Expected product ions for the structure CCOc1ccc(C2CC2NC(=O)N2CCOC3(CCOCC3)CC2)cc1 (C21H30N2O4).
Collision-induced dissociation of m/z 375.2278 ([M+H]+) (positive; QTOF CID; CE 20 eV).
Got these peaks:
74.061 45 C3H8NO+
88.040 35 C3H6NO2+
93.071 48 C7H9+
100.040 45 C4H6NO2+
135.081 100 C9H11O+
161.097 71 C11H13O+
168.102 35 C9H14NO2+
172.134 75 C9H18NO2+
178.123 100 C11H16NO+
204.103 41 C12H14NO2+
227.140 55 C11H19N2O3+
375.229 71 C21H31N2O4+
Ion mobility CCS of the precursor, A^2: 204.4
